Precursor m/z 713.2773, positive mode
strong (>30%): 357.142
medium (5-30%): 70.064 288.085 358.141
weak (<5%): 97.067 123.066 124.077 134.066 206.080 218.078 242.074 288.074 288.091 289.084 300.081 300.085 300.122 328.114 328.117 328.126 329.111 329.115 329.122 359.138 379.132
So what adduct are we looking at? [2M+H]+
Candidate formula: C17H19F3N2O3
functional_groups: amide; lactam; benzene ring; trifluoromethyl
Please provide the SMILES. Cc1ccc(NC(=O)C2CC(=O)N(C3CC3)C2)c(OCC(F)(F)F)c1
State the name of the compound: 1-cyclopropyl-N-[4-methyl-2-(2,2,2-trifluoroethoxy)phenyl]-5-oxopyrrolidine-3-carboxamide
Instrument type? Bruker timsTOF Pro 2
CE: stepped 20/40/60 eV
CCS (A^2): 253.9
